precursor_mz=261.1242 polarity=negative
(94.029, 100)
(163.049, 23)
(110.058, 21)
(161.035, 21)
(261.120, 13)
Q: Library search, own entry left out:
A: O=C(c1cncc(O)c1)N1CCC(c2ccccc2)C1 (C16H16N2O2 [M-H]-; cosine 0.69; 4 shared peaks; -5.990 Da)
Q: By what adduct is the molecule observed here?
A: [M-H]-
Q: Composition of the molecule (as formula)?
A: C14H18N2O3
Q: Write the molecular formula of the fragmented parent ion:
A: C14H17N2O3-
Q: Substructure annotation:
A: amide, alcohol, pyridine, pyrrolidine
Q: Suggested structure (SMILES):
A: c1(C(=O)N2CCC(O)C23CCCC3)cncc(O)c1
Q: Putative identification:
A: 1-(5-hydroxypyridine-3-carbonyl)-1-azaspiro[4.4]nonan-4-ol
Q: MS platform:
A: Bruker timsTOF Pro 2
Q: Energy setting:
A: 40 eV
Q: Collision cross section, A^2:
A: 178.1
